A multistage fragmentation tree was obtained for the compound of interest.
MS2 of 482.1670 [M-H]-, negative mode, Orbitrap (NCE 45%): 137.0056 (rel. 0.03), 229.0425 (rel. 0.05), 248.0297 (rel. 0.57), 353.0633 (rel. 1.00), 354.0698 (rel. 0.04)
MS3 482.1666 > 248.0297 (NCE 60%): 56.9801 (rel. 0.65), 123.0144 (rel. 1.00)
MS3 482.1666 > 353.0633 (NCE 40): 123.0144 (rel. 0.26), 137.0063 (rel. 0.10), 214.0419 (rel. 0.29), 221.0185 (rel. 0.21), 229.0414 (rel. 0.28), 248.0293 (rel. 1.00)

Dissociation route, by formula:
C26H29ClN3O2S- -(C13H18N2O2)-> C13H11ClNS-
What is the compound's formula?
C26H30ClN3O2S
Enter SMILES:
CCc1cc(C(c2ccc(Cl)cc2)N2CCN(CCO)CC2)c(NC(=O)c2ccccc2)s1
